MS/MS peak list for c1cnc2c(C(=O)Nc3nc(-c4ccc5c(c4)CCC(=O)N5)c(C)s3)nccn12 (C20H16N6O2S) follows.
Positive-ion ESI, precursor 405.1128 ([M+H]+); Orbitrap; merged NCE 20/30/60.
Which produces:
55.0176 3 C3H3O+ / 93.0444 2 / 120.0553 100 C6H6N3+ / 136.0502 12 / 185.0833 3 / 244.0538 7 C12H10N3OS+ / 286.0646 13 C14H12N3O2S+ / 405.1127 19 C20H17N6O2S+
